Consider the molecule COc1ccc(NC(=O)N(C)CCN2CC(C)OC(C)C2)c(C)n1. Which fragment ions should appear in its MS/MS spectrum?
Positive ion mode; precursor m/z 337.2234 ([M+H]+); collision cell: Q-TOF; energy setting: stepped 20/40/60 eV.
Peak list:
ABUNDANT, >30%	222.1248 [C11H16N3O2+], 173.1654 [C9H21N2O+], 142.1233 [C8H16NO+]
LESS ABUNDANT, 5-30%	337.2247 [C17H29N4O3+], 165.0665 [C8H9N2O2+], 137.0717 [C7H9N2O+]
LOW ABUNDANCE, <5%	116.1076 [C6H14NO+]
Collision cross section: 184.2
